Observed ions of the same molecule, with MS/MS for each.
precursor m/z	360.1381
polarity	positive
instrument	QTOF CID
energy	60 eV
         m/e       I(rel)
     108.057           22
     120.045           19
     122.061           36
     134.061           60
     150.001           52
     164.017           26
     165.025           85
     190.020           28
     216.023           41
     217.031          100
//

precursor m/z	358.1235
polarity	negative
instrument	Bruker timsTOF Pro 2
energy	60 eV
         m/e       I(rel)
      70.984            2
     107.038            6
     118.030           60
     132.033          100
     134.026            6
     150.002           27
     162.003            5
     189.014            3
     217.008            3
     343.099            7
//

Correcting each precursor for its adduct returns 359.1308 from 360.1381 as [M+H]+; 359.1308 from 358.1235 as [M-H]-.
What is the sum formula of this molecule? C18H21N3O3S. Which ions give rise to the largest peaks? from the [M-H]- precursor, 343.099 C17H17N3O3S-, 189.014 C9H5N2OS-, 162.003 C8H4NOS-, 107.038 C6H5NO-. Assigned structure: COc1ccc(Nc2nc(C(=O)N3CCOCC3C3CC3)cs2)cc1.
